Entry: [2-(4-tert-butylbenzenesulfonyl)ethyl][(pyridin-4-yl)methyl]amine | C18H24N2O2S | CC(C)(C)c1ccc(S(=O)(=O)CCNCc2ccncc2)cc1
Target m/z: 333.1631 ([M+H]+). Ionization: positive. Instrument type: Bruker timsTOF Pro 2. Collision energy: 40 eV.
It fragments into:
strong (>30%): 108.069
medium (5-30%): 80.050 92.051 106.066 107.063 133.102 135.092
weak (<5%): 79.043 121.077 147.118 197.064 333.162
Ion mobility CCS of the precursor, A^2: 189.4
